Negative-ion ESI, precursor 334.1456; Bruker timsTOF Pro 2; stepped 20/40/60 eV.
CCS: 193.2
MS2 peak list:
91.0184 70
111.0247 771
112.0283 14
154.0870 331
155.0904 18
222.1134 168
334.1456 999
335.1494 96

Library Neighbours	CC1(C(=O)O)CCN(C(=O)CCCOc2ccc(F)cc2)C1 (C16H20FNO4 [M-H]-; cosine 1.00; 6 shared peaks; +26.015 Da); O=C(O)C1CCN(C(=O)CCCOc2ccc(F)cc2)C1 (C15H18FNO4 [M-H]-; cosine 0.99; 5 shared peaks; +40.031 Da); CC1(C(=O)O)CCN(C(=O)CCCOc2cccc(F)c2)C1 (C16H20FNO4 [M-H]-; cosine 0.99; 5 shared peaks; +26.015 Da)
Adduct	[M-H]-
Neutral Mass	335.1533
Formula	C18H22FNO4
Fragments	222.1134 C12H16NO3-, 154.0870 C8H12NO2-, 111.0247 C6H4FO-
Groups	carboxylic acid; amide; benzene ring; piperidine; aryl fluoride
Smiles	O=C(O)C1CC12CCN(C(=O)CCCOc1cccc(F)c1)CC2
